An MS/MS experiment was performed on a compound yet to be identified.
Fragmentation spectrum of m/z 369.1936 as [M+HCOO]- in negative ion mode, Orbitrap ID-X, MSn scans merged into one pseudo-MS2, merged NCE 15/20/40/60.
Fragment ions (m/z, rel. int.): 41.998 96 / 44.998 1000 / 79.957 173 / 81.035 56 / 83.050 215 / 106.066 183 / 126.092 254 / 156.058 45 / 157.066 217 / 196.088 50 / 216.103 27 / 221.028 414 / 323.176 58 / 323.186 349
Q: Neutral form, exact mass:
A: 324.1950
Q: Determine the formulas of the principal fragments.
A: 126.092 C7H12NO-; 106.066 C7H8N-; 83.050 C5H7O-; 81.035 C5H5O-; 41.998 CNO-
Q: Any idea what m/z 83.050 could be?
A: C5H7O-
Q: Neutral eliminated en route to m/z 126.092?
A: C13H13N3O2
Q: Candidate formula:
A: C19H24N4O
Q: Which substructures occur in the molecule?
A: amide; benzene ring; pyrazole
Q: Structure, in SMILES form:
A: Cc1nn(-c2ccccc2)c(C)c1C=NNC(=O)C1CCCCC1
